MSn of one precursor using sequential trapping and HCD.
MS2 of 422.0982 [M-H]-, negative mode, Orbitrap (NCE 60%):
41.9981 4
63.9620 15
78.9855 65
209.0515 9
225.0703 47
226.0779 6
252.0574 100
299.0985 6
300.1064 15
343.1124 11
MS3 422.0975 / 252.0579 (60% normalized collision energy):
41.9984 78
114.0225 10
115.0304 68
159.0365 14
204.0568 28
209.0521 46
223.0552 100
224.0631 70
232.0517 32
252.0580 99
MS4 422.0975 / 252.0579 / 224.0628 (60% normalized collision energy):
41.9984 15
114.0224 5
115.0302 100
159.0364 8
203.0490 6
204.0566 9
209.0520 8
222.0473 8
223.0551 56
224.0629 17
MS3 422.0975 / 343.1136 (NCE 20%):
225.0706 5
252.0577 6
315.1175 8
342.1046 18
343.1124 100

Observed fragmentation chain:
C22H17FN3O3S-, minus C8H10O2S gives C14H7FN3O-, minus CO gives C13H7FN3-
C22H17FN3O3S-, minus CH3O2S gives C21H14FN3O-
FORMULA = C22H18FN3O3S
SMILES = Cc1ccc(S(C)(=O)=O)cc1C(=O)Nc1ccc(-c2nc3c(F)cccc3[nH]2)cc1
